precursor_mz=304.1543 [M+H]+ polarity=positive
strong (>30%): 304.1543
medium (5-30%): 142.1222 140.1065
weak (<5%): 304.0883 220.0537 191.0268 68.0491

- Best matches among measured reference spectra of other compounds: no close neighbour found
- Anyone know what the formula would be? C17H21NO4
- The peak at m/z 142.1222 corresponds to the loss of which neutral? C9H6O3
- Groups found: amide; methoxy; benzene ring; piperidine; pyrrolidine
- Tentative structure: COC1CC2CCC(C1)N2C(=O)Cc1ccc2c(c1)OCO2
- Which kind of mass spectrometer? Orbitrap ID-X
- Energy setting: NCE 20%
